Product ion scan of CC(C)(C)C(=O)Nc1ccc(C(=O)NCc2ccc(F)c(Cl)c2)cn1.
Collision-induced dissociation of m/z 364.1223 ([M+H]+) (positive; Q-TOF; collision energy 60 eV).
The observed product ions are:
78.0339 172 C5H4N+
93.0451 103 C5H5N2+
94.0533 200
95.0608 74 C5H7N2+
106.0295 75
121.0404 86
123.0562 173
138.0666 64 C6H8N3O+
143.0068 999 C7H5ClF+
280.0660 60 C13H12ClFN3O+
